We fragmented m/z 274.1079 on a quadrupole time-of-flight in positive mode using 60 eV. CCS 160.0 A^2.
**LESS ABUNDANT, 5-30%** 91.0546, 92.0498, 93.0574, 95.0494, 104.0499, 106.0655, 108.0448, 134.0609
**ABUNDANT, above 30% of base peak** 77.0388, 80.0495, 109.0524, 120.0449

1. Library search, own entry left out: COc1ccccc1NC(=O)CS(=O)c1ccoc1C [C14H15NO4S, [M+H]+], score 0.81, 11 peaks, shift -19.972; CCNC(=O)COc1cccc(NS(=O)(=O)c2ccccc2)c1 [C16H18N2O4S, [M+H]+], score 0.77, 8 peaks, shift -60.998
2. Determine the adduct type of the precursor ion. [M+H]+
3. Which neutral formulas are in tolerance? C9H21Cl2N3O2 (-1.7 ppm), C15H15NO4 (+1.9 ppm), C16H11N5 (-3.0 ppm), C7H19N3O6S (+4.3 ppm); 25 CHNOPSFCl formulas within 10 ppm
4. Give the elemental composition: C15H15NO4
5. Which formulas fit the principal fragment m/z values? 120.0449 C7H6NO+; 80.0495 C5H6N+; 77.0388 C6H5+
6. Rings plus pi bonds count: 9
7. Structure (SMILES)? COc1ccccc1NC(=O)COc1ccccc1O
